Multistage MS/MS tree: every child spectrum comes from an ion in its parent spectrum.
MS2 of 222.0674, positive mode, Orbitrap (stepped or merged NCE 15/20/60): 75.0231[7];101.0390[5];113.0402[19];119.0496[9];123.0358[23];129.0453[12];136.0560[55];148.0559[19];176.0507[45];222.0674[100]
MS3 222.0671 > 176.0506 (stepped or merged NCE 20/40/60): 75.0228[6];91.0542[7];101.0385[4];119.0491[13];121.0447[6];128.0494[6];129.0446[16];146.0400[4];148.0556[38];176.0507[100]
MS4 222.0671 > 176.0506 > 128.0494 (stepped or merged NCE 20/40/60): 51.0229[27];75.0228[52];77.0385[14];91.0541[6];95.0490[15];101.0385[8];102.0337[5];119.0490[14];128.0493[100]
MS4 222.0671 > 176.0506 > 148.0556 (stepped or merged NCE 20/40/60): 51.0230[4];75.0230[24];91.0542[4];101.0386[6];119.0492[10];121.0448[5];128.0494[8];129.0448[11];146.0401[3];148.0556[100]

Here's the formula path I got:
C10H9FN3O2+ -(H2N2O)-> C10H7FNO+ -(CHFO)-> C9H6N+
C10H9FN3O2+ -(H2N2O)-> C10H7FNO+ -(CO)-> C9H7FN+
1. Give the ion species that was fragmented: [M+H]+
2. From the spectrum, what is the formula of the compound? C10H8FN3O2
3. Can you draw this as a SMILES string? Cc1c(C(=O)O)nnn1-c1ccc(F)cc1
